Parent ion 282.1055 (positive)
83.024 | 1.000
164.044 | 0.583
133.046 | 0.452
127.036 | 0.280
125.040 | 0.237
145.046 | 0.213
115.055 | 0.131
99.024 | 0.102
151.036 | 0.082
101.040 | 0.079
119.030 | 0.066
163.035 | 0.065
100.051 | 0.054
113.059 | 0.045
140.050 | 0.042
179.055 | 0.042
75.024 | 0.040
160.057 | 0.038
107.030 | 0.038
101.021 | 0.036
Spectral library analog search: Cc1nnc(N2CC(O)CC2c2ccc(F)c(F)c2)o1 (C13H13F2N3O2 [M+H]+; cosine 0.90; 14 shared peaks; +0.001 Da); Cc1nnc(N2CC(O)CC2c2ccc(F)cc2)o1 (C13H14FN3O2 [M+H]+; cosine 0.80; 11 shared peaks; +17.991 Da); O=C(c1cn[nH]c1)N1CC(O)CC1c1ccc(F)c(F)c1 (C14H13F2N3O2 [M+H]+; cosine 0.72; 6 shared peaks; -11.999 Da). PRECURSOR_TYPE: [M+H]+. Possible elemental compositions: C13H13F2N3O2 (+2.3 ppm), C18H16ClN (+3.9 ppm), C8H14ClF2N7 (+5.3 ppm); 22 CHNOPSFCl formulas within 10 ppm. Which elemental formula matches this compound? C13H13F2N3O2. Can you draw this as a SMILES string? Cc1nnc(N2CC(O)CC2c2cc(F)ccc2F)o1. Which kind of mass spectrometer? Bruker timsTOF Pro 2. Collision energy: 60 eV. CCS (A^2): 158.3.
